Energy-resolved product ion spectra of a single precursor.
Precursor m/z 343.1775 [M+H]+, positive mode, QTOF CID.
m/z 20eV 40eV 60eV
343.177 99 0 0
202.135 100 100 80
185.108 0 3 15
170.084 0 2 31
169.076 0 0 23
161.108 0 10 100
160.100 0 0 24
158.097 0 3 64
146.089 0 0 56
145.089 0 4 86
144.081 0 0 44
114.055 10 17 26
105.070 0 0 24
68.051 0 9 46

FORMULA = C18H22N4O3
SMILES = Cc1cc(C)cc(-n2nc(NC(=O)C3CCC(C(=O)O)N3)cc2C)c1
NAME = (2S,5R)-5-{[1-(3,5-dimethylphenyl)-5-methyl-1H-pyrazol-3-yl]carbamoyl}pyrrolidine-2-carboxylic acid
